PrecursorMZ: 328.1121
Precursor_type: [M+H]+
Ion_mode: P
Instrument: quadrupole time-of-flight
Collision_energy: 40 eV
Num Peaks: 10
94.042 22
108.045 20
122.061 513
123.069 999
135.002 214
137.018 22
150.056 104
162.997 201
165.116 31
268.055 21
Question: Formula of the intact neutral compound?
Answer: C17H17N3O2S
Question: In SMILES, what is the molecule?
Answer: c1cc(OC(C)C)ccc1N(C)C(=O)c1nc2cccnc2s1
Question: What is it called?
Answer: N-methyl-N-[4-(propan-2-yloxy)phenyl]-[1,3]thiazolo[5,4-b]pyridine-2-carboxamide
